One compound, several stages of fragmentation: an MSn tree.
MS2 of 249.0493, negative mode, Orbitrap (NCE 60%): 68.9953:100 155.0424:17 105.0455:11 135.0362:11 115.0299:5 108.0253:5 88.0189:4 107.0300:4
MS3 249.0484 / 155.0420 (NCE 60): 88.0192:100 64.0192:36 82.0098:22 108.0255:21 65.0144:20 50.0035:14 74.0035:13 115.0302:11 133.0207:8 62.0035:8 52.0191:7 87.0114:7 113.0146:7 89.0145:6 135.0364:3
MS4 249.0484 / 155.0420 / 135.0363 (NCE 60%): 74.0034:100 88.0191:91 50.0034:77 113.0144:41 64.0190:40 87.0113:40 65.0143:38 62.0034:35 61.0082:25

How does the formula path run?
C9H8F3N2O3-, minus C2H3FO3 gives C7H5F2N2-, minus FH gives C7H4FN2-
What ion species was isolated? [M-H]-
Provide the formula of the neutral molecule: C9H9F3N2O3
Give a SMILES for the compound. O=C(O)Cn1nc(C(F)(F)F)c2c1CCOC2
